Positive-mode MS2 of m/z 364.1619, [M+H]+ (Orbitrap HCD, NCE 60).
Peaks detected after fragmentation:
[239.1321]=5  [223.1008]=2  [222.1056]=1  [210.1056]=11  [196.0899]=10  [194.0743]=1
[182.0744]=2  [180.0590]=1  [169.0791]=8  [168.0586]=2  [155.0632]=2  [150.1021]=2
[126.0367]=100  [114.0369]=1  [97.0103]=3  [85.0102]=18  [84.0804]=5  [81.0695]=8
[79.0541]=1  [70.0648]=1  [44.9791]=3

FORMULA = C17H25N5S2
RDBE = 8
SMILES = CSc1nc(C)c(C)c(N2CCN(Cc3sc(C)nc3C)CC2)n1
NAME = 4-{4-[(2,4-dimethyl-1,3-thiazol-5-yl)methyl]piperazin-1-yl}-5,6-dimethyl-2-(methylsulfanyl)pyrimidine
